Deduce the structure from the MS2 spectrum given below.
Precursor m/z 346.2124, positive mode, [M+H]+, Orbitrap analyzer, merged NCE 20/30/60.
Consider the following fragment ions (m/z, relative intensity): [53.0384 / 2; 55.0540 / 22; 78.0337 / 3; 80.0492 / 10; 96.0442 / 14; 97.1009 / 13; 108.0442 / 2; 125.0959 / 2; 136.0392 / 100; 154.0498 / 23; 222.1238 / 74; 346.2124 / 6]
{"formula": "C19H27N3O3", "smiles": "COc1ncccc1C(=O)N1CCN(C(=O)CC2CCCCC2)CC1"}
